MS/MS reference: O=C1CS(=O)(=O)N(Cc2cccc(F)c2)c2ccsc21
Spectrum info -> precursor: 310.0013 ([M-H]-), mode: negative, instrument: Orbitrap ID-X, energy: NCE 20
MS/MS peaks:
136.993,1.000 309.999,0.547 246.038,0.261 200.954,0.080 150.001,0.032
